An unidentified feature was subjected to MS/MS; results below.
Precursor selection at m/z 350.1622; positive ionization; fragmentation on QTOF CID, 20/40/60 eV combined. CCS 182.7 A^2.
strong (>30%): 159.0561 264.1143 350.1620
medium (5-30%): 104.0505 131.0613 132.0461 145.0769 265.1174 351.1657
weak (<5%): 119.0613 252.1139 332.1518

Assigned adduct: [M+H]+. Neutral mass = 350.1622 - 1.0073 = 349.1549 Da.
Note: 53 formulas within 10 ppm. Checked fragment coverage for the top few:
C14H22F3N5S +0.3 ppm, 74%
C19H19N5O2 +3.0 ppm, 89%
C14H19F4N5O +6.7 ppm, 72%
C14H17F2N9 -7.4 ppm, 82%
m/z 132.0461 -> C8H6NO+ (from C19H19N5O2); no match within C14H17F2N9.
The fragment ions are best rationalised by C19H19N5O2 (delta +3.0 ppm, RDBE 13).
Fragment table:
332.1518 C19H18N5O+, loss of water (H2O)
264.1143 C16H14N3O+, loss of C3H6N2O
252.1139 C15H14N3O+, loss of C4H6N2O
159.0561 C9H7N2O+, loss of C10H13N3O
145.0769 C9H9N2+, loss of C10H11N3O2
132.0461 C8H6NO+, loss of C11H14N4O
131.0613 C8H7N2+, loss of C11H13N3O2
119.0613 C7H7N2+, loss of C12H13N3O2
104.0505 C7H6N+, loss of C12H14N4O2
These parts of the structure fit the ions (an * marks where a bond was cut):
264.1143 *Cc1ccccc1NC(=O)c1cn2ccc(C)cc2n1
252.1139 *c1ccccc1NC(=O)c1cn2ccc(C)cc2n1
159.0561 *C(=O)c1cn2ccc(C)cc2n1
132.0461 *Cc1ccccc1NC(*)=O
What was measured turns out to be Cc1ccn2cc(C(=O)Nc3ccccc3CN3CCNC3=O)nc2c1, i.e. C19H19N5O2.
